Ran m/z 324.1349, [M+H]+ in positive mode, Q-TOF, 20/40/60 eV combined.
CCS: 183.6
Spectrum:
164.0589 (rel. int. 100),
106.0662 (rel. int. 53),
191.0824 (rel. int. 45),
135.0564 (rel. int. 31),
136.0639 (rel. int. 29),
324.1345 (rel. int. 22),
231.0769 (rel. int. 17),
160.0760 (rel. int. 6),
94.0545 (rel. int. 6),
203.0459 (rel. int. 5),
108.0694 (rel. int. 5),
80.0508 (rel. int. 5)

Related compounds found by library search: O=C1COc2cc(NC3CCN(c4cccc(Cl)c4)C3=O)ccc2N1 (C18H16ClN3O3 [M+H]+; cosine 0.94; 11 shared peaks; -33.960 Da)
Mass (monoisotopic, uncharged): 323.1270
Q: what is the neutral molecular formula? C18H17N3O3
Which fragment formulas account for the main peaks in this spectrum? 231.0769 C12H11N2O3+; 191.0824 C10H11N2O2+; 164.0589 C8H8N2O2+; 160.0760 C10H10NO+; 136.0639 C7H8N2O+; 135.0564 C7H7N2O+; 106.0662 C7H8N+; 94.0545 C5H6N2+
Annotation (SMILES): O1CC(=O)Nc2ccc(NC3CCN(c4ccccc4)C3=O)cc21
